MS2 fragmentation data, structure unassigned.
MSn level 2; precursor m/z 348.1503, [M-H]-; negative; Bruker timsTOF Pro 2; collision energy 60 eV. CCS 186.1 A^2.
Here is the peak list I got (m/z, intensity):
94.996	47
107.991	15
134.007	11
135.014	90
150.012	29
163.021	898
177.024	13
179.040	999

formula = C16H23N5O2S
smiles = O=C(NCc1nc(-c2cccs2)n[nH]1)NC(CO)C1CCCCC1
